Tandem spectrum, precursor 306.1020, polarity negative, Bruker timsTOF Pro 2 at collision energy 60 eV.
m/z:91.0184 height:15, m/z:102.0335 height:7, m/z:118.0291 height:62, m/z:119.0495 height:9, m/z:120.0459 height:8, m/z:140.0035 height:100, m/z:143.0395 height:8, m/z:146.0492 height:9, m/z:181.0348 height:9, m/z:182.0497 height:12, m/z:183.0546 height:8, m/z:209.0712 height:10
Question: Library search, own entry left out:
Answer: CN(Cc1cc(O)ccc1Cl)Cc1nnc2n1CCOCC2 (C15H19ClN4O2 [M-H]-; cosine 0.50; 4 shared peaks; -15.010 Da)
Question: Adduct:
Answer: [M-H]-
Question: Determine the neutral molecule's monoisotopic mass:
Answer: 307.1088
Question: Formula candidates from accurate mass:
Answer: C7H20Cl2FN7O (+0.8 ppm), C15H18ClN3O2 (+1.7 ppm), C21H13N3 (-5.4 ppm), C9H18F4N3O2P (+6.5 ppm), C11H22N3O3PS (-8.7 ppm); 41 CHNOPSFCl formulas within 10 ppm
Question: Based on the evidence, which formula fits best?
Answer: C15H18ClN3O2
Question: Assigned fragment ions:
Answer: 209.0712 C13H9N2O-; 120.0459 C7H6NO-; 119.0495 C8H7O-; 118.0291 C7H4NO-; 102.0335 C7H4N-; 91.0184 C6H3O-
Question: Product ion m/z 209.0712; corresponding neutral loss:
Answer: C2H8ClNO
Question: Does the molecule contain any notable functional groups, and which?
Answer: phenol, secondary amine, benzene ring, pyrazole, aryl chloride
Question: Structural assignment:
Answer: Cn1cc(C2OCCC2NCc2cc(O)cc(Cl)c2)cn1
Question: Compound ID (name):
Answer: rac-3-chloro-5-({[(2R,3S)-2-(1-methyl-1H-pyrazol-4-yl)oxolan-3-yl]amino}methyl)phenol
